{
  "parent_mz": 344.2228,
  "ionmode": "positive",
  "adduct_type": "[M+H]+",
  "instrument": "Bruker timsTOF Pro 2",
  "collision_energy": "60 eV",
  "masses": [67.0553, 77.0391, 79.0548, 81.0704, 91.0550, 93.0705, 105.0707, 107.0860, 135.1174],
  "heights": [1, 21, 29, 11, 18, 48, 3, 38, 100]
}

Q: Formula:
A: C21H29NO3
Q: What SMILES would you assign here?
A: COc1ccc(CCC(=O)NC23CC4CC(CC(C4)C2)C3)cc1OC
